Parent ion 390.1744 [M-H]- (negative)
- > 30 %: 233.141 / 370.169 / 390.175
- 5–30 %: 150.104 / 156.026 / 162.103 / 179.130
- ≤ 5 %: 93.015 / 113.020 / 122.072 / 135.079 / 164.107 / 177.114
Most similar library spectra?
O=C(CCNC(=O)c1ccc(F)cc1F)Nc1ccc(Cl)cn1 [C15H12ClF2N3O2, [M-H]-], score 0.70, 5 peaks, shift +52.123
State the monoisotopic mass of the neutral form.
391.1820
Elemental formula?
C19H23F2N5O2
Identify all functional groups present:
amide; benzene ring; piperidine; aryl fluoride
Best-matching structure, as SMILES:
CCc1nc(C2CCN(C(=O)CCNC(=O)c3ccc(F)cc3F)CC2)n[nH]1
Proposed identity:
N-{3-[4-(5-ethyl-1H-1,2,4-triazol-3-yl)piperidin-1-yl]-3-oxopropyl}-2,4-difluorobenzamide
MS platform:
Bruker timsTOF Pro 2
Energy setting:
stepped 20/40/60 eV
Collision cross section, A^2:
187.4
